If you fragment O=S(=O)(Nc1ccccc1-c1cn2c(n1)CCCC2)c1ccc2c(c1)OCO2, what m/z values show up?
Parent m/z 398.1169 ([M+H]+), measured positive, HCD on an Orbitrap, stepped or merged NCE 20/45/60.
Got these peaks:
strong (>30%): 213.1261 [C13H15N3+] 398.1166 [C20H20N3O4S+]
medium (5-30%): 212.1184 [C13H14N3+] 197.1073 [C13H13N2+] 132.0679 145.0757
weak (<5%): 191.0276
